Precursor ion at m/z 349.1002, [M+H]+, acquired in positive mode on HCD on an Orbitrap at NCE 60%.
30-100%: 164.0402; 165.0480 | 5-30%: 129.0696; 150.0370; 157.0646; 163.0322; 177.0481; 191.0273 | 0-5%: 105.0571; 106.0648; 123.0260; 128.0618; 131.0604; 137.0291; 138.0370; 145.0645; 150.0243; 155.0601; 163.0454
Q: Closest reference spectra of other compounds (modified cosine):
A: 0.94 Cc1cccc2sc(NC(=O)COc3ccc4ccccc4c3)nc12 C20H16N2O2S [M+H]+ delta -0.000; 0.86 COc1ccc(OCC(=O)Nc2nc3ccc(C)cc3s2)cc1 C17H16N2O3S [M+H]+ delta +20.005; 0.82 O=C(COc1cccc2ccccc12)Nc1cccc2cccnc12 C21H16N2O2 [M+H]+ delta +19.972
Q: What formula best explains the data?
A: C20H16N2O2S
Q: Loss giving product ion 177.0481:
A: C11H8O2
Q: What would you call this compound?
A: N-(6-methyl-1,3-benzothiazol-2-yl)-2-(1-naphthyloxy)acetamide
Q: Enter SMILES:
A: C(=O)(COc1cccc2ccccc12)Nc1nc2ccc(C)cc2s1
